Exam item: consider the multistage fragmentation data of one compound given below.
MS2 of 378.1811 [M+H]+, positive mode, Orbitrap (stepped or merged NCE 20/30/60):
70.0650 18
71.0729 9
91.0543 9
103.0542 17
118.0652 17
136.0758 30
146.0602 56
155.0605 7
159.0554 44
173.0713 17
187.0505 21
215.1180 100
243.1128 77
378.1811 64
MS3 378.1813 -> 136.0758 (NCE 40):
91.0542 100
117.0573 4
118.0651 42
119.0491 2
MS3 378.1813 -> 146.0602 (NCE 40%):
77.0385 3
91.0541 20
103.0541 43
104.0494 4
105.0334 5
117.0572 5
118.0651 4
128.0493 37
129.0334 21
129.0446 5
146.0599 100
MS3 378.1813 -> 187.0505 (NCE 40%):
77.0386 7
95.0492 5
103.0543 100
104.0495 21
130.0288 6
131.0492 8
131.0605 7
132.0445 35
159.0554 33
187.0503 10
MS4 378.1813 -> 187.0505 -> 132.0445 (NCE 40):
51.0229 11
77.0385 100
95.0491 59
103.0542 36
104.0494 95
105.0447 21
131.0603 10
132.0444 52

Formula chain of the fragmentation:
C22H24N3O3+ -(C14H14N2O2)-> C8H10NO+
C22H24N3O3+ -(C13H16N2O2)-> C9H8NO+
C22H24N3O3+ -(C12H17NO)-> C10H7N2O2+ -(C2HNO)-> C8H6NO+
Write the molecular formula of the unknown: C22H23N3O3. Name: EiM08-38448. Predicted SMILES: CC(C)Cn1nc(CC(=O)NCC(=O)c2ccccc2)c2ccccc2c1=O.
